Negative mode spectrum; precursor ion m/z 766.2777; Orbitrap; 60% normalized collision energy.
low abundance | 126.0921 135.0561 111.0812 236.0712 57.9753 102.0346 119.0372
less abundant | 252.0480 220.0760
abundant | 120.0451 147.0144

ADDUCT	[M+HCOO]-
NEUTRAL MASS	721.2822
FORMULA	C41H43N3O7S
PRECURSOR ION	C42H44N3O9S-
CLASS	Oxazoles
SMILES	O=C(CCCCCCC(=O)Nc1ccc(C2OC(CSc3nc(-c4ccccc4)c(-c4ccccc4)o3)CC(c3ccc(CO)cc3)O2)cc1)NO
NAME	Tubacin
